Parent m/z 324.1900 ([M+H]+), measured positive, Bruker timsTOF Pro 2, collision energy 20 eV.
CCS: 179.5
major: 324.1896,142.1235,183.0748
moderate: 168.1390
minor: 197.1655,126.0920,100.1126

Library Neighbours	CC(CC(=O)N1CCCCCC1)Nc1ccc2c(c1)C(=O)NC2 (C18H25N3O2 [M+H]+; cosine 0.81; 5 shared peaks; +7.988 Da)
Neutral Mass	323.1821
Candidate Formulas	C14H24F3N3O2 (+2.0 ppm), C9H25N9O2S (-7.6 ppm), C13H26FN3O5 (-9.1 ppm); 24 CHNOPSFCl formulas within 10 ppm
Formula	C14H24F3N3O2
Fragments	197.1655 C11H21N2O+, 183.0748 C6H10F3N2O+, 168.1390 C10H18NO+, 142.1235 C8H16NO+, 126.0920 C7H12NO+
Smiles	CC(CC(=O)N1CCCCCC1)NCC(=O)NCC(F)(F)F
